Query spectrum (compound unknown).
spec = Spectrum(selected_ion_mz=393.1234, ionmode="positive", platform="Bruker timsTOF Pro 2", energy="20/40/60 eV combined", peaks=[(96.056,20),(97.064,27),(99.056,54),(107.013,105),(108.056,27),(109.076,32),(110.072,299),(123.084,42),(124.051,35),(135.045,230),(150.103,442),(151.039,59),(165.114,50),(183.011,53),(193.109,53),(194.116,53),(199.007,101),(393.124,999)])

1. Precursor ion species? [M+H]+
2. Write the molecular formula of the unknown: C17H20N4O5S
3. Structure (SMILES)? Cn1nccc1N1CCCC(NS(=O)(=O)c2ccc3c(c2)OCCO3)C1=O
